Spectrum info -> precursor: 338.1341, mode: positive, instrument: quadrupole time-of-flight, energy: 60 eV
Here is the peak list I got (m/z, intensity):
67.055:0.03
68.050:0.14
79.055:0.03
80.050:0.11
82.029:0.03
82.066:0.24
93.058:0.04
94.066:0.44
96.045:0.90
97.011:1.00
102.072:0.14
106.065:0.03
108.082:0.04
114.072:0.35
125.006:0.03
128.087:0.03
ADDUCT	[M+H]+
FORMULA	C16H20FN3O2S
FRAGMENTS	114.072 C6H9FN+, 97.011 C5H5S+, 96.045 C5H6NO+, 94.066 C6H8N+, 82.066 C5H8N+
SMILES	Cc1cc(CN2CC(F)CC2CNC(=O)Cc2cccs2)on1
NAME	N-{[(2S,4S)-4-fluoro-1-[(3-methyl-1,2-oxazol-5-yl)methyl]pyrrolidin-2-yl]methyl}-2-(thiophen-2-yl)acetamide
